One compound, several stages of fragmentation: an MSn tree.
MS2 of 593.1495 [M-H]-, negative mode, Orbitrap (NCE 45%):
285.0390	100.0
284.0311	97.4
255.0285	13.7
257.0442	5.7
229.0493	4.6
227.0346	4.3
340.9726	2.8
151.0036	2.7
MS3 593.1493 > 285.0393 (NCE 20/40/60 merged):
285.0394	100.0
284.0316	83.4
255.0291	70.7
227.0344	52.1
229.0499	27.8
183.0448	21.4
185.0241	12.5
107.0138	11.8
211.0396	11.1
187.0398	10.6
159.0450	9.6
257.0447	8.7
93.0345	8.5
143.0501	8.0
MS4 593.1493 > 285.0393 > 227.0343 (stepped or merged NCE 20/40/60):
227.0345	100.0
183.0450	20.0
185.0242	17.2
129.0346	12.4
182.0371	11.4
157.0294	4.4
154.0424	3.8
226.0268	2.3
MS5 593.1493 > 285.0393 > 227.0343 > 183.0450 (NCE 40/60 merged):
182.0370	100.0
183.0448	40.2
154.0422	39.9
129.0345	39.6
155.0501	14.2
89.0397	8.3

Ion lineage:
C27H29O15- -(C12H20O9)-> C15H9O6- -(C2H2O2)-> C13H7O4- -(CO2)-> C12H7O2-
- What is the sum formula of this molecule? C27H30O15
- Predicted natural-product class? Shikimates and Phenylpropanoids / Flavonoids
- Give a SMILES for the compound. o1c(-c2ccc(O)cc2)c(OC2OC(COC3OC(C)C(O)C(O)C3O)C(O)C(O)C2O)c(=O)c2c(O)cc(O)cc12
